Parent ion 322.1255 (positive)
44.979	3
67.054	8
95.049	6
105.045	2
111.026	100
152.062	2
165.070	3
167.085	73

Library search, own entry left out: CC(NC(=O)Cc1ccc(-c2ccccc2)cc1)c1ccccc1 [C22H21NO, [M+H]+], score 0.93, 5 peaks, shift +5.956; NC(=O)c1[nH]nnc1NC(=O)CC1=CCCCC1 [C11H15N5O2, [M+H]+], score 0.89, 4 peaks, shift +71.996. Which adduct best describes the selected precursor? [M+H]+. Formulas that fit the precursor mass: C9H19ClF3N5O2 (+0.9 ppm), C12H15N7O4 (-1.0 ppm), C20H19NOS (-1.6 ppm), C14H18F3NO4 (-1.8 ppm), C9H21F2N3O5S (+3.8 ppm); 21 CHNOPSFCl formulas within 5 ppm. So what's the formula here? C20H19NOS. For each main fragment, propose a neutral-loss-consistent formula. 167.085 C13H11+, 111.026 C6H7S+. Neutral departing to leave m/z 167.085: C7H9NOS. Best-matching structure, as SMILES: O=C(Cc1ccc(-c2ccccc2)cc1)NCCc1cccs1. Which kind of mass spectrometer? Orbitrap ID-X. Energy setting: 60% (normalized).
